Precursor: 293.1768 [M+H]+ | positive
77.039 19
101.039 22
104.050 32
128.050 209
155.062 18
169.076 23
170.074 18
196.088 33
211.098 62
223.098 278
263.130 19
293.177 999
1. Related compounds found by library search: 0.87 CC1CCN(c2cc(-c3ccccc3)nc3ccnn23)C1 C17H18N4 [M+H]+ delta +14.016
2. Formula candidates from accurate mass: C18H20N4 (+2.5 ppm), C12H22F2N4O2 (-5.3 ppm), C17H24O4 (+7.1 ppm), C15H24N4S (-9.1 ppm); 16 CHNOPSFCl formulas within 10 ppm
3. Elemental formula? C18H20N4
4. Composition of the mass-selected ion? C18H21N4+
5. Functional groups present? benzene ring; pyrrolidine; pyrazole; pyrimidine
6. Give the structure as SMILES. CCC1CCN(c2cc(-c3ccccc3)nc3ccnn23)C1
7. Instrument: Bruker timsTOF Pro 2
8. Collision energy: stepped 20/40/60 eV
9. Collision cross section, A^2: 172.4
